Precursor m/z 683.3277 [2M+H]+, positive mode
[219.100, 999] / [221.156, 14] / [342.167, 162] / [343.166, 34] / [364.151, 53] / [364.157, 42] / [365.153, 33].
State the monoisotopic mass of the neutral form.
341.1600
Which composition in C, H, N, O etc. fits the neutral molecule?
C16H19N7O2
Which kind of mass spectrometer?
Bruker timsTOF Pro 2
CE:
40 eV
CCS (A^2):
246.9
